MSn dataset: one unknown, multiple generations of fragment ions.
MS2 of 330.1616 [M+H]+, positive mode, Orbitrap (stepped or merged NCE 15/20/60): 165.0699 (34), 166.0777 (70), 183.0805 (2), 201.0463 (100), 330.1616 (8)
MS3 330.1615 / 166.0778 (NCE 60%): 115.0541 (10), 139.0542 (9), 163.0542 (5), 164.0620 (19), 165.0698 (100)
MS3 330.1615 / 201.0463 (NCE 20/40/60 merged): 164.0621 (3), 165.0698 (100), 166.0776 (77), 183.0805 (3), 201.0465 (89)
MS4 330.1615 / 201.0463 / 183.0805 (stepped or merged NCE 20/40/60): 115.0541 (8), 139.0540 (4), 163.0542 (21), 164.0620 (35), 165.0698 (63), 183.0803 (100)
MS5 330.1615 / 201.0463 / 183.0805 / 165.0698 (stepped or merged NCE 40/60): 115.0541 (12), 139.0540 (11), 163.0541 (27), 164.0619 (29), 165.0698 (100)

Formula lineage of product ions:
C20H25ClNO+, minus C7H15ClNO gives C13H10+
C20H25ClNO+, minus C7H15NO gives C13H10Cl+
Molecular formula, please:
C20H24ClNO
SMILES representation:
C1CCCN(CCOC(c2ccccc2)c2ccc(Cl)cc2)C1
Identity:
cloperastine
